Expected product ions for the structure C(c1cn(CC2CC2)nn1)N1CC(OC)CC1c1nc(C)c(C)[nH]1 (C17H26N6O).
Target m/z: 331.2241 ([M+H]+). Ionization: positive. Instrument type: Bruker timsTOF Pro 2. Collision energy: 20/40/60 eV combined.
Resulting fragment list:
large:
235.156, 331.225
medium:
79.055, 97.077, 108.081, 135.093, 147.092, 203.130
small:
77.040, 80.050, 81.071, 93.058, 100.076, 121.077, 136.088, 207.150
Collision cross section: 183.5
